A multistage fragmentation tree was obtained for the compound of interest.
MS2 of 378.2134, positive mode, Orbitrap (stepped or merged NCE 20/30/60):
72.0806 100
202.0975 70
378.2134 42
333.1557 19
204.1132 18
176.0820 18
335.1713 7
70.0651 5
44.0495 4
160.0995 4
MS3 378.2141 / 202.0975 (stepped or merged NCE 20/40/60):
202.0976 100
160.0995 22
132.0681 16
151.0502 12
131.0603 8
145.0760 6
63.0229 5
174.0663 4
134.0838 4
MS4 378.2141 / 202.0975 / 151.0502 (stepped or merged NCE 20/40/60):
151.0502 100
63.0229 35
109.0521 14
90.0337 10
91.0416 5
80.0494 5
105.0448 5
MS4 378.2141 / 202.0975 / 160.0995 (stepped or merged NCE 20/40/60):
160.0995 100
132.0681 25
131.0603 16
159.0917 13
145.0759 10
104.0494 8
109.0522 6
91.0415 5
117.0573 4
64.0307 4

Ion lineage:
C18H28N5O4+, minus C7H16N2O3 gives C11H12N3O+, minus CNO gives C10H12N2+
Question: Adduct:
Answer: [M+H]+
Question: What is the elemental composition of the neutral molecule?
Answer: C18H27N5O4
Question: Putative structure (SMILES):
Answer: COC(=O)C1CN(C(=O)NCc2ccnc(N3CCN(C)CC3)c2)CCO1
